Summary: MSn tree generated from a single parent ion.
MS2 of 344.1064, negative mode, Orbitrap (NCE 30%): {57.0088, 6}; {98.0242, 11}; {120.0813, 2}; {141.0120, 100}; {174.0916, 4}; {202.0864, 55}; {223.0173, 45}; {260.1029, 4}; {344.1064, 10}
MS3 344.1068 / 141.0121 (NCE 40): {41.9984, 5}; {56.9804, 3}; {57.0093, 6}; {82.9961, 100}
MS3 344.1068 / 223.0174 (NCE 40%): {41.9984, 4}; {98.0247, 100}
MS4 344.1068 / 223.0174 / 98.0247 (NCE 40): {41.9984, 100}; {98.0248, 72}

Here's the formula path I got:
C17H18N3O3S-, minus C12H13NO2 gives C5H5N2OS-
C17H18N3O3S-, minus C8H11N gives C9H7N2O3S-, minus C5H3NOS gives C4H4NO2-
Q: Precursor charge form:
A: [M-H]-
Q: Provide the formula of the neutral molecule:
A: C17H19N3O3S
Q: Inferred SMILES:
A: c1c(NC(=O)CCC(=O)NNC(=O)c2cccs2)ccc(C)c1C
